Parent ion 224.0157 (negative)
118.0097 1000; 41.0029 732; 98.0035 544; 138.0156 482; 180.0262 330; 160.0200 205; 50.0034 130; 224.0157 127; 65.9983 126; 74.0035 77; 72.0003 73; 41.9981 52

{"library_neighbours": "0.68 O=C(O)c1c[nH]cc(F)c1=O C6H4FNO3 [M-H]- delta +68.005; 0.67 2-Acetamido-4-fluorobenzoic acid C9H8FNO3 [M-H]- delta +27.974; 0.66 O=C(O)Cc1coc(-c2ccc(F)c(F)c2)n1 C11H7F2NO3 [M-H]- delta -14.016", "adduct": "[M-H]-", "formula": "C10H5F2NO3", "precursor_ion": "C10H4F2NO3-", "smiles": "O=C(O)c1cc(-c2cc(F)ccc2F)no1", "instrument": "Orbitrap ID-X, MSn scans merged into one pseudo-MS2", "collision_energy": "NCE 15/20/30/40/60 merged"}
